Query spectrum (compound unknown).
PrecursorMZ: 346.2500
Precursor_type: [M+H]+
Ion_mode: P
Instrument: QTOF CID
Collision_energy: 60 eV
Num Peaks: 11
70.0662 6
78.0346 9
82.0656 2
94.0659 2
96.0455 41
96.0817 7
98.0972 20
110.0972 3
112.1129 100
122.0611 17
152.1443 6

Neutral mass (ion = [M+H]+): 346.2500 - 1.0073 = 345.2427 Da.
Within 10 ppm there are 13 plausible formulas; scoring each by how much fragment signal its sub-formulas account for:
C17H32FN3O3 -0.1 ppm, 85%
C18H36NO3P -1.6 ppm, 85%
C20H31N3O2 +3.2 ppm, 97%
C13H28FN9O +7.6 ppm, 97%
Equal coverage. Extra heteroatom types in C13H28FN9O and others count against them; C20H31N3O2 stands (+3.2 ppm, RDBE 7).
Main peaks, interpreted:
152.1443 C10H18N+, loss of C10H14N2O2
122.0611 C7H8NO+, loss of C13H24N2O
112.1129 C7H14N+, loss of C13H18N2O2
98.0972 C6H12N+, loss of C14H20N2O2
96.0817 C6H10N+, loss of C14H22N2O2
96.0455 C5H6NO+, loss of C15H26N2O
78.0346 C5H4N+, loss of C15H28N2O2
70.0662 C4H8N+, loss of C16H24N2O2
Cleaved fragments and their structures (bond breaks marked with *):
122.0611 *C(C)Oc1cccnc1
112.1129 *CN1CCC(C)CC1
98.0972 *N1CCC(C)CC1
96.0817 *N1CCC(C)CC1
All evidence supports C20H31N3O2 with the connectivity n1cccc(OC(C)C(=O)N2CCCC(CN3CCC(C)CC3)C2)c1.
A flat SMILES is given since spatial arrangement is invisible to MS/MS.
